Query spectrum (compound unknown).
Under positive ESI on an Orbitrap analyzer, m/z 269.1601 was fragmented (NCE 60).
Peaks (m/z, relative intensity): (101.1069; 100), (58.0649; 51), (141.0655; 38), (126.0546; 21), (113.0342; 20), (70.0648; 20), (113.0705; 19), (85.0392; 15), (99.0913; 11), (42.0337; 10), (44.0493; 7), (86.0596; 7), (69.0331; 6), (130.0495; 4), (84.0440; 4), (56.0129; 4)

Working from [M+H]+: M = 269.1601 - 1.0073 = 268.1528 Da.
Got 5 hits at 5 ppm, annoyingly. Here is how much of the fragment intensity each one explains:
C7H21ClN8O +0.5 ppm, 61%
C10H22F2N4S -1.9 ppm, 60%
C12H20N4O3 -2.7 ppm, 100%
C12H23ClF2N2 +3.9 ppm, 59%
For C12H20N4O3, m/z 113.0342 corresponds to C4H5N2O2+; C7H21ClN8O offers no such fragment.
Going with C12H20N4O3 here - most fragments fit it, -2.7 ppm off, RDBE 5.
Which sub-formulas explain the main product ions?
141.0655 C6H9N2O2+, loss of C6H12N2O
126.0546 C6H8NO2+, loss of C6H13N3O
113.0705 C5H9N2O+, loss of C7H12N2O2
113.0342 C4H5N2O2+, loss of C8H16N2O
101.1069 C5H13N2+, loss of C7H8N2O3
99.0913 C5H11N2+, loss of C7H10N2O3
85.0392 C3H5N2O+, loss of C9H16N2O2
70.0648 C4H8N+, loss of C8H13N3O3
58.0649 C3H8N+, loss of C9H13N3O3
Fragment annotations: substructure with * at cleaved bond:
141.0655 *CCCN1C(=O)CNC1=O
113.0705 *C(=O)N1CCN(*)CC1
113.0342 *CN1C(=O)CNC1=O
101.1069 *N1CCN(C)CC1
Conclusion: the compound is CN1CCN(C(=O)CCCN2C(=O)CNC2=O)CC1, formula C12H20N4O3.
